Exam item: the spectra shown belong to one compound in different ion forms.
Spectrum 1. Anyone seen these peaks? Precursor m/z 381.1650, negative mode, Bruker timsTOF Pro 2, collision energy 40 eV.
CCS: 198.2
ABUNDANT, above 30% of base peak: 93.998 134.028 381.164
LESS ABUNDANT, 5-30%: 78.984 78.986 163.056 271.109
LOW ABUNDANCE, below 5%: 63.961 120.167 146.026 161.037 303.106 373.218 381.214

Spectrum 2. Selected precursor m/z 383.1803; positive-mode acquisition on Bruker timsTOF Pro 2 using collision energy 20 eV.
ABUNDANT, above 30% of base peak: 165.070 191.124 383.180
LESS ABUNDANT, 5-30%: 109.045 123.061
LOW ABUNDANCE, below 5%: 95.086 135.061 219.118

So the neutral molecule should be 382.1723 from 381.1650 as [M-H]-, 382.1730 from 383.1803 as [M+H]+.
What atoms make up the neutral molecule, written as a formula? C19H27FN2O3S. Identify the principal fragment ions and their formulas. from the [M+H]+ precursor, 191.124 C13H16F+; 165.070 C5H13N2O2S+; 123.061 C8H8F+; 109.045 C7H6F+. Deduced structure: Fc1cccc(CC2(C(=O)N3CCC(NS(C)(=O)=O)C3)CCCCC2)c1.
